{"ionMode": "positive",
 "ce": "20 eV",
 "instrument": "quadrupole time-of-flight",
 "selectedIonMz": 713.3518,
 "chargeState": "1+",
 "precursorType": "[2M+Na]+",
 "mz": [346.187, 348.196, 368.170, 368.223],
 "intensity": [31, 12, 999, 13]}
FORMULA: C17H23N5O3
PRECURSOR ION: C34H46N10NaO6+
RDBE: 9
